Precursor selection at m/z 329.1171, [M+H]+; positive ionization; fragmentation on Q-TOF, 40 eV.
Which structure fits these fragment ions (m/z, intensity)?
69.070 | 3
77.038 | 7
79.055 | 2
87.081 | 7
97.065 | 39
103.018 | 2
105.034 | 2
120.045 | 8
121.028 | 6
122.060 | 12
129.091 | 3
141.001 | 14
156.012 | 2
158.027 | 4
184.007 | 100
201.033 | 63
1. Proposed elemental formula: C14H20N2O5S
2. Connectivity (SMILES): CCC(C)(CC(=O)OC)NC(=O)c1ccc(S(N)(=O)=O)cc1
